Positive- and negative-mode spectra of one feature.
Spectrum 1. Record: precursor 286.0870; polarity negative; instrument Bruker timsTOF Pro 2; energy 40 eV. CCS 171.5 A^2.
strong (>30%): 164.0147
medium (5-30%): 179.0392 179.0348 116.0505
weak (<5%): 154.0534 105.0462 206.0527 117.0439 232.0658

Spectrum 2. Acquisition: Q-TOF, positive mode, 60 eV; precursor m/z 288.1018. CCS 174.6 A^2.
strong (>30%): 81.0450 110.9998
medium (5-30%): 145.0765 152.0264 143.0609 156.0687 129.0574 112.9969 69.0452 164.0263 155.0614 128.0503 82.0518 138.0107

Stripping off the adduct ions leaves 287.0943 from 286.0870 as [M-H]-; 287.0945 from 288.1018 as [M+H]+.
Formula:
C14H14ClN5
Formula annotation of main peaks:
from the [M-H]- precursor, 179.0392 C9H8ClN2-
Putative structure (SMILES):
Cc1c(NCc2ncc[nH]2)cnn1-c1cccc(Cl)c1
